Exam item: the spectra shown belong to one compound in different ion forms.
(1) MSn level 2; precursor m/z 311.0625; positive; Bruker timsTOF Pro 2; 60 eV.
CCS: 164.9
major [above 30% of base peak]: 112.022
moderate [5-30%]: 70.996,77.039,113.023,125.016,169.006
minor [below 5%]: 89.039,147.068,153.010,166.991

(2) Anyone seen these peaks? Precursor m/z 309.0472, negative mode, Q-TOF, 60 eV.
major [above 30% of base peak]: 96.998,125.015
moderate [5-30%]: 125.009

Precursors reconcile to 310.0552 from 311.0625 as [M+H]+; 310.0545 from 309.0472 as [M-H]-.
Formula: C14H15ClN2O2S
Fragments: from the [M-H]- precursor, 96.998 C4H3NS-
Smiles: Cc1ncc(CN(C)Cc2c(Cl)cccc2C(=O)O)s1
